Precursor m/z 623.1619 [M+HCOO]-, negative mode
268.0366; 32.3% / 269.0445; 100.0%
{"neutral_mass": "578.1636", "candidate_formulas": "C27H30O14 (+0.2 ppm), C28H26N4O10 (-2.1 ppm), C17H35F4N4O7PS2 (+2.8 ppm), C14H34ClF2N8O8PS (+3.9 ppm); 399 CHNOPSFCl formulas within 5 ppm", "formula": "C27H30O14", "fragments": "269.0445 C15H9O5-; 268.0366 C15H8O5-", "np_class": "Shikimates and Phenylpropanoids > Flavonoids", "smiles": "CC1OC(OC2C(Oc3cc(O)c4c(=O)cc(-c5ccc(O)cc5)oc4c3)OC(CO)C(O)C2O)C(O)C(O)C1O", "name": "Rhoifolin", "reported_from": "Vicia faba, Citrus maxima, among others", "instrument": "Orbitrap ID-X", "collision_energy": "60% (normalized)"}
